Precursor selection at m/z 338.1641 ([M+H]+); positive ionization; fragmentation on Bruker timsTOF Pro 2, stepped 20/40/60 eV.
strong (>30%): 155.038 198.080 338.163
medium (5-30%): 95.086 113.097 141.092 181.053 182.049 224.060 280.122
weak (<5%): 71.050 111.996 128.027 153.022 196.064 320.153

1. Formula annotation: C17H24ClN3O2
2. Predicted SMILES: C1CN(c2ncccc2Cl)CCN1C(=O)C1CCCOC1CC
